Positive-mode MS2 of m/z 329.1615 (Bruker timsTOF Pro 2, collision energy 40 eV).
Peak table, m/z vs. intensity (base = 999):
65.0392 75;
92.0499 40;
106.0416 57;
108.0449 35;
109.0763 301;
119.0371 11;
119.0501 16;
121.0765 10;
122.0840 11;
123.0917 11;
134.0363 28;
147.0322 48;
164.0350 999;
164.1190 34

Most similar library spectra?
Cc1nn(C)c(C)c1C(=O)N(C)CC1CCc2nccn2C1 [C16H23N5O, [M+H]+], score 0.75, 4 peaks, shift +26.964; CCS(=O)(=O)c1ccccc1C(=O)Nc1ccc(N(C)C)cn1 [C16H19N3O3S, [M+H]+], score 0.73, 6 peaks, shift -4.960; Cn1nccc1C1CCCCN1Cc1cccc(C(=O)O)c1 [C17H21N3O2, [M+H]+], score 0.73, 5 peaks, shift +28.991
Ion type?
[M+H]+
Formula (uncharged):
C17H20N4O3
State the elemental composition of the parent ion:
C17H21N4O3+
Which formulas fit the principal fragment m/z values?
164.0350 C8H6NO3+, 109.0763 C6H9N2+, 108.0449 C6H6NO+, 92.0499 C6H6N+, 65.0392 C5H5+
Compound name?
4-(1-methyl-1H-pyrazol-5-yl)-1-(3-methyl-2-nitrobenzoyl)piperidine
Translate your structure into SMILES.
Cc1cccc(C(=O)N2CCC(c3ccnn3C)CC2)c1[N+](=O)[O-]
